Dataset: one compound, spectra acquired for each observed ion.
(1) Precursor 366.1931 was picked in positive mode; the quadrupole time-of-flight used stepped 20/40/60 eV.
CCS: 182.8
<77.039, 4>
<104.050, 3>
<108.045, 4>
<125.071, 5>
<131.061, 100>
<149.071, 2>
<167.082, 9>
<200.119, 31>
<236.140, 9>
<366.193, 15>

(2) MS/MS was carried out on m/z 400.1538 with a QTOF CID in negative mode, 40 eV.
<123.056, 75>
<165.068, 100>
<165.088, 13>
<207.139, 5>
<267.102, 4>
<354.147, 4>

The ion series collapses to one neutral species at 365.1858 from 366.1931 as [M+H]+, 365.1844 from 400.1538 as [M+Cl]-.
Formula	C20H23N5O2
Fragments	from the [M+H]+ precursor, 236.140 C12H18N3O2+, 200.119 C12H14N3+, 167.082 C8H11N2O2+, 131.061 C8H7N2+, 125.071 C6H9N2O+
Smiles	CC(=O)NCc1cc(OC2CCN(Cc3cccc4cn[nH]c34)C2)ccn1
